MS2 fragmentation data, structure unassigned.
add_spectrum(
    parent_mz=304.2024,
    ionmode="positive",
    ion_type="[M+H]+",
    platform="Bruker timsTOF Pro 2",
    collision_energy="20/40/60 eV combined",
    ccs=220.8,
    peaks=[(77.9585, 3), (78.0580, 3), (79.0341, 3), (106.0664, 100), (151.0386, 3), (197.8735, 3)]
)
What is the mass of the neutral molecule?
303.1947
Assigned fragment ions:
106.0664 C7H8N+
MolecularFormula:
C17H25N3O2
Which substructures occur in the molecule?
amide, lactam, tertiary amine, benzene ring, piperazine
Which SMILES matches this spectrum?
CCCC1(C)C(=O)NCCN1Cc1ccc(NC(C)=O)cc1
